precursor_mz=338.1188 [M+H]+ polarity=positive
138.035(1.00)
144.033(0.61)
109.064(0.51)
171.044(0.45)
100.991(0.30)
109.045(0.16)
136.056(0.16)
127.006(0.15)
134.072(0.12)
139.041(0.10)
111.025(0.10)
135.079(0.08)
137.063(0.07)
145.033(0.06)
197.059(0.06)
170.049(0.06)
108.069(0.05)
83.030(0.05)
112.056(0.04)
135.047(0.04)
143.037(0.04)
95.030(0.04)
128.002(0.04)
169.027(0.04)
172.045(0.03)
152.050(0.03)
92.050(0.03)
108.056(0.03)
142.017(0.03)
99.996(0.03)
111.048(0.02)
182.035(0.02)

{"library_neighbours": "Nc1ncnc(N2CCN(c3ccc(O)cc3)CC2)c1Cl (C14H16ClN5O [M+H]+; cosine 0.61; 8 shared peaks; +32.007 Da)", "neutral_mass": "337.1106", "candidate_formulas": "C9H21F2N3O6S (-1.2 ppm), C11H19N3O9 (-1.8 ppm), C15H17ClFN5O (+2.8 ppm); 66 CHNOPSFCl formulas within 10 ppm", "formula": "C15H17ClFN5O", "fragments": "171.044 C6H8ClN4+, 138.035 C7H5FNO+, 136.056 C8H7FN+, 109.064 C7H9O+, 109.045 C7H6F+", "smiles": "COc1cc(F)ccc1N1CCN(c2ncnc(N)c2Cl)CC1", "instrument": "Bruker timsTOF Pro 2", "collision_energy": "60 eV", "ccs": "175.5"}
